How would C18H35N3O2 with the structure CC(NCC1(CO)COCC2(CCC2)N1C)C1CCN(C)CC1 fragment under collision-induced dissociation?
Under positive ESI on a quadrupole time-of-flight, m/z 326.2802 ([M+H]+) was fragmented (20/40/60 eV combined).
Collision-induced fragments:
{"productMz": [326.280, 184.134, 126.128, 98.097, 100.077, 128.108, 110.097, 112.113, 154.124, 124.113, 70.066], "intensity": [1.00, 0.65, 0.61, 0.13, 0.07, 0.07, 0.04, 0.04, 0.03, 0.02, 0.02], "assignment": ["C18H36N3O2+", "C10H18NO2+", "C8H16N+", "C6H12N+", "C5H10NO+", "C7H14NO+", "C7H12N+", "C7H14N+", "C9H16NO+", "C8H14N+", "C4H8N+"]}
CCS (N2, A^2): 176.8
